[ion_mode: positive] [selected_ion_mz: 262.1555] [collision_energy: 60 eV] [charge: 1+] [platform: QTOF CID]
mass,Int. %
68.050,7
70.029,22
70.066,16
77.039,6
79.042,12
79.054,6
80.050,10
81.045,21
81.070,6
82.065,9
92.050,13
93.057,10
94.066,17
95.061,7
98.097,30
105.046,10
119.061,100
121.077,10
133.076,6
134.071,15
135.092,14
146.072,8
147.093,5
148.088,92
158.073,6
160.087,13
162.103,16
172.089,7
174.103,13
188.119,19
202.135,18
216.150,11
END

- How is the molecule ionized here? [M+H]+
- Chemical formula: C14H19N3O2
- Structure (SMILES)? CC1(C(=O)O)CCCN(c2ccnc(C3CC3)n2)C1
- What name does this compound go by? 1-(2-cyclopropylpyrimidin-4-yl)-3-methylpiperidine-3-carboxylic acid
